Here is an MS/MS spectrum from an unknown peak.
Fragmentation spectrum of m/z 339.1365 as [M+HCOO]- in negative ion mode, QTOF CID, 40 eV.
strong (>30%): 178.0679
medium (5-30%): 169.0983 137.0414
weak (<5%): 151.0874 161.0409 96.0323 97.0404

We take [M+HCOO]-, so the intact neutral weighs 339.1365 - 44.9982 = 294.1383 Da.
Mass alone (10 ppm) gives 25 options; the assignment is C15H19FN2O3, error +1.1 ppm, RDBE 7.
Major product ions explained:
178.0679 C10H9FNO-, loss of C6H11NO4
137.0414 C8H6FO-, loss of C8H14N2O4
Likely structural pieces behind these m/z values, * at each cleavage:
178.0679 *NC(C)c1cc2cccc(F)c2o1
137.0414 *c1cc2cccc(F)c2o1
Solution: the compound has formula C15H19FN2O3 and SMILES CCC(CO)NC(=O)NC(C)c1cc2cccc(F)c2o1.
